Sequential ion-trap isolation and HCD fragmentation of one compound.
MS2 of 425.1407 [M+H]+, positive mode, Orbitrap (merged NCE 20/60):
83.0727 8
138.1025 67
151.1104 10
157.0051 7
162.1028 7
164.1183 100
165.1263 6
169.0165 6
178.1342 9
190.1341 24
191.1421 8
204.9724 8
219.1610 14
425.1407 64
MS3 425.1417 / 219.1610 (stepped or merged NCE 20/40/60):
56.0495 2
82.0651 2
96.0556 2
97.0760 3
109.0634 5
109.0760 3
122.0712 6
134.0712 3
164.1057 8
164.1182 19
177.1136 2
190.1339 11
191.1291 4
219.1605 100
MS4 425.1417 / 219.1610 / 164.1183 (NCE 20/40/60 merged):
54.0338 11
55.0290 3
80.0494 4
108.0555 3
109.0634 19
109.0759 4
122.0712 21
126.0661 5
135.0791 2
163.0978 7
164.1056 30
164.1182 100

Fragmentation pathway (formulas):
C19H26ClN4O3S+, minus C7H7ClO3S gives C12H19N4+, minus C3H5N gives C9H14N3+
Formula	C19H25ClN4O3S
Smiles	COc1ccc(S(=O)(=O)N2CCCC(c3nnc4n3CCCCC4)C2)cc1Cl
